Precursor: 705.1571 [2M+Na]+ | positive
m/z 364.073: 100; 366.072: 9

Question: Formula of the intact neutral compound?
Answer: C17H15N3O3S
Question: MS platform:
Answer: Bruker timsTOF Pro 2
Question: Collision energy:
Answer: stepped 20/40/60 eV
Question: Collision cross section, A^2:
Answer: 262.0
